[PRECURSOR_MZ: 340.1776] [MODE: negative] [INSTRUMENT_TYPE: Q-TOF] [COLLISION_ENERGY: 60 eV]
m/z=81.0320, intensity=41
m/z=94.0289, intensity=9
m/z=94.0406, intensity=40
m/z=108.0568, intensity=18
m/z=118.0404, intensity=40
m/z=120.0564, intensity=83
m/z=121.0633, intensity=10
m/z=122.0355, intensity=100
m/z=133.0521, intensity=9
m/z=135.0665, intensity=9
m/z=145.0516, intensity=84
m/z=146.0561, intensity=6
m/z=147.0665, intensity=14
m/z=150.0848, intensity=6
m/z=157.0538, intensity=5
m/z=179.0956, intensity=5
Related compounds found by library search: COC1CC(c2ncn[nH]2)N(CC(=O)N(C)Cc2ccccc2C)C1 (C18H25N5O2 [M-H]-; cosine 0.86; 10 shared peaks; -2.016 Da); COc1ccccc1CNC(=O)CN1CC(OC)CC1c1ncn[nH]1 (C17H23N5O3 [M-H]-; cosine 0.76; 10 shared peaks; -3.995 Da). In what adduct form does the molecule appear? [M-H]-. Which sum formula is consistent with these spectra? C18H23N5O2. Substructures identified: amide; methoxy; tertiary amine; benzene ring; pyrrolidine. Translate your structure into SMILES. C1CN(C(=O)CN2CC(OC)CC2c2ncn[nH]2)Cc2ccccc21.
